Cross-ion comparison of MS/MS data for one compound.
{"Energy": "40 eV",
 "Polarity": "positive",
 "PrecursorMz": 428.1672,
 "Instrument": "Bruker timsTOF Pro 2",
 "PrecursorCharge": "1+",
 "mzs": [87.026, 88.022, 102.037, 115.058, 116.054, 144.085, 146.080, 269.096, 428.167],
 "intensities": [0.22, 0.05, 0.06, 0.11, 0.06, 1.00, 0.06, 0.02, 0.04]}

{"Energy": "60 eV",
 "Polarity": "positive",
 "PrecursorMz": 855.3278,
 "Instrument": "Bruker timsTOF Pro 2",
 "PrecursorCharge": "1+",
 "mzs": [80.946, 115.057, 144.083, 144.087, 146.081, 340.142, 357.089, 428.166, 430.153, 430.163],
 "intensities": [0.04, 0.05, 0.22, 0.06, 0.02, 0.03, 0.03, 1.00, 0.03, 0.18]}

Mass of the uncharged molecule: 427.1599 from 428.1672 as [M+H]+; 427.1603 from 855.3278 as [2M+H]+.
From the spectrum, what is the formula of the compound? C19H29N3O4S2
Annotate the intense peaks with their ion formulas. from the [M+H]+ precursor, 144.085 C7H14NS+; 116.054 C5H10NS+; 115.058 C6H11S+; 102.037 C4H8NS+; 87.026 C4H7S+
What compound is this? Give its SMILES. Cc1ccc(NC(=O)CN2CCSCCC2C)cc1S(=O)(=O)N1CCOCC1
Record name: 2-(5-methyl-1,4-thiazepan-4-yl)-N-[4-methyl-3-(morpholine-4-sulfonyl)phenyl]acetamide
